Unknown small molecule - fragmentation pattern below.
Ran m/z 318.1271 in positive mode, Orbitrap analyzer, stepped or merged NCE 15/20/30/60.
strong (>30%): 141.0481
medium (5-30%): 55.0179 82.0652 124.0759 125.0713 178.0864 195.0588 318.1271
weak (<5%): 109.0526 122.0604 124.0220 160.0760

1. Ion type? [M+H]+
2. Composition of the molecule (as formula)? C16H19N3O2S
3. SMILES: c1(OC)ccccc1NC(=O)CCSc1nc(C)cc(C)n1
